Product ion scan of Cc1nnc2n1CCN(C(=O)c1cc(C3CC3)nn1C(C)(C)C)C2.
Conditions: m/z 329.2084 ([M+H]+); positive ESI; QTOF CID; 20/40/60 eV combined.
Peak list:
77.039 (18), 96.056 (8), 135.056 (70), 138.090 (2), 139.098 (66), 191.118 (2), 273.146 (100), 329.209 (70)
Collision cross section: 186.1
